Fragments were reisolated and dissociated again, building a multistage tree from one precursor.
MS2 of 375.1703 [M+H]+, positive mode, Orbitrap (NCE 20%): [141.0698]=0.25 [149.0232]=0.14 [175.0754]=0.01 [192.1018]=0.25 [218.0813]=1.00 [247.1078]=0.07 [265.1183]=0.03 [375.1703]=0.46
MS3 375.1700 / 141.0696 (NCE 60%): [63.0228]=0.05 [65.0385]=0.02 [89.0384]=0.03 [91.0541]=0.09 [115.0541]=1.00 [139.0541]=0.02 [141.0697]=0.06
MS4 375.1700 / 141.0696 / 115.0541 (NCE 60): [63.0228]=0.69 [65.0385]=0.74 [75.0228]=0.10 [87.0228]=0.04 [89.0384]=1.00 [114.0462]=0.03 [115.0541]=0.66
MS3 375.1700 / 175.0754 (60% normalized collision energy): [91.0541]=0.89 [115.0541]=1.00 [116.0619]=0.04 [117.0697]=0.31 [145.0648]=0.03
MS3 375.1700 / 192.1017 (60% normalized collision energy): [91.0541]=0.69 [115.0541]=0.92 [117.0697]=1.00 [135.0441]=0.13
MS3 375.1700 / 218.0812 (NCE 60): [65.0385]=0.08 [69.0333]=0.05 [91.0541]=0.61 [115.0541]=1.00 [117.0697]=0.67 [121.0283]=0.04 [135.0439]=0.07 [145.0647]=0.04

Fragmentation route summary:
C23H23N2O3+, minus C12H14N2O3 gives C11H9+, minus C2H2 gives C9H7+
C23H23N2O3+, minus C12H12N2O gives C11H11O2+
C23H23N2O3+, minus C12H9NO gives C11H14NO2+
C23H23N2O3+, minus C11H11N gives C12H12NO3+
FORMULA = C23H22N2O3
SMILES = c1cccc2c(CNC(=O)N3CCC(c4ccc5c(c4)OCO5)C3)cccc12
